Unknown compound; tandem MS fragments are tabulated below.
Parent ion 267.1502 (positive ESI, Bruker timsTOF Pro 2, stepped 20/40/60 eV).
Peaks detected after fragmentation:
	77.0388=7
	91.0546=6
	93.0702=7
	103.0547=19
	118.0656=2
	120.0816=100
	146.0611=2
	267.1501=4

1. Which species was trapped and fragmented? [M+H]+
2. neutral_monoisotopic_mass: 266.1419
3. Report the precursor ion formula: C17H19N2O+
4. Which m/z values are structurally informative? 120.0816 = phenylalanine immonium, 91.0546 = benzyl/tropylium, 77.0388 = phenyl
5. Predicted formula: C17H18N2O
6. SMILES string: NC(Cc1ccccc1)C(=O)N1Cc2ccccc2C1
